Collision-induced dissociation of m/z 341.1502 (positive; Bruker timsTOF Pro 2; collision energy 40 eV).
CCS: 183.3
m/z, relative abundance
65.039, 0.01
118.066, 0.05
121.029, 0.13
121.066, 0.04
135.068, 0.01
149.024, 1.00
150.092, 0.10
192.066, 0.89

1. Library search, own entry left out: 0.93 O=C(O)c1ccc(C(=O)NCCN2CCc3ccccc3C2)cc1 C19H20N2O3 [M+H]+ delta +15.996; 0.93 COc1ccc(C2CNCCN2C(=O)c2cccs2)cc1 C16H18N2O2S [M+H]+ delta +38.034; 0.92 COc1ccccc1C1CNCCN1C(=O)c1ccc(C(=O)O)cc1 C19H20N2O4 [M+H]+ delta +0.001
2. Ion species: [M+H]+
3. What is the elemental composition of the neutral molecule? C19H20N2O4
4. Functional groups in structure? carboxylic acid, amide, methoxy, secondary amine, benzene ring, piperazine
5. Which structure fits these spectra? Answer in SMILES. COc1ccccc1C1CNCCN1C(=O)c1cccc(C(=O)O)c1
